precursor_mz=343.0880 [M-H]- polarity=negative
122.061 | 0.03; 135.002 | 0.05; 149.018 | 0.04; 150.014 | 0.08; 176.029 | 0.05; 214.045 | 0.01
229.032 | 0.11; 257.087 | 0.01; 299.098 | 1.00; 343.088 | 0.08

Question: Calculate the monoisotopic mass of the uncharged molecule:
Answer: 344.0943
Question: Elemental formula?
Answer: C16H16N4O3S
Question: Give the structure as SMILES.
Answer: O=C(O)c1occc1CN1CCN(c2ncnc3ccsc23)CC1
Question: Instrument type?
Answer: Bruker timsTOF Pro 2
Question: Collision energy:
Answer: stepped 20/40/60 eV
Question: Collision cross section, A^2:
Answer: 186.8
